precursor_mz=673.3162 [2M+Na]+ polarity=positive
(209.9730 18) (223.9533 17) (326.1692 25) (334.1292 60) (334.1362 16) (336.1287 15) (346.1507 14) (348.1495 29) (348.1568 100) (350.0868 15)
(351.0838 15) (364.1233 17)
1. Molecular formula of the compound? C15H23N3O5
2. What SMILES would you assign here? CCCc1noc(CCCC(=O)N2CCOC(CC(=O)O)C2)n1
3. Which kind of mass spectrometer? Bruker timsTOF Pro 2
4. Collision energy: 20/40/60 eV combined
5. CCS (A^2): 239.2
